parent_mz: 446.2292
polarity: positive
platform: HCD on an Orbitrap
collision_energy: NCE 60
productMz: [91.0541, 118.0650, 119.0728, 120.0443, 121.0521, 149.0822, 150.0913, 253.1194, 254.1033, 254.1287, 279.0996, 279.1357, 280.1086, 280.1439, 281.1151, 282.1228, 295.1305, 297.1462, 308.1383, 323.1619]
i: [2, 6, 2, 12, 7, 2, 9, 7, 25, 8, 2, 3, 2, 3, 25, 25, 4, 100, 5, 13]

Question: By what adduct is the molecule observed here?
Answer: [M+H]+
Question: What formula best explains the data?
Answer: C24H27N7O2
Question: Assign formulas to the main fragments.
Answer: 297.1462 C15H17N6O+, 281.1151 C14H13N6O+, 254.1033 C13H12N5O+
Question: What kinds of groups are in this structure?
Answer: methoxy; aniline nitrogen; benzene ring; piperazine; pyrazole; pyrimidine
Question: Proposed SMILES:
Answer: COc1cccc(Nc2nc(N3CCN(c4ccccc4OC)CC3)nc3c2cnn3C)c1
